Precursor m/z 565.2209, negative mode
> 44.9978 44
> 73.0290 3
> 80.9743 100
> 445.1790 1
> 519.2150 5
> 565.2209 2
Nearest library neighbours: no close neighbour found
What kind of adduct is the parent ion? [M+HCOO]-
Neutral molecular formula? C28H37ClO7
Fragment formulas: 519.2150 C28H36ClO7-; 44.9978 CHO2-
Neutral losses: CH2O2 (formic acid from the adduct) to 519.2150
Assigned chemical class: Lipids and lipid-like molecules > Steroids and steroid derivatives > Pregnane steroids
Predicted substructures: ester; ketone; alcohol; steroid-type tetracycle
Proposed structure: CCC(=O)OCC(=O)C1(OC(=O)CC)C(C)CC2C3CCC4=CC(=O)C=CC4(C)C3(Cl)C(O)CC21C
Which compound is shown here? Beclomethasone dipropionate
Which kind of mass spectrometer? Orbitrap ID-X
Collision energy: stepped or merged NCE 15/20/60
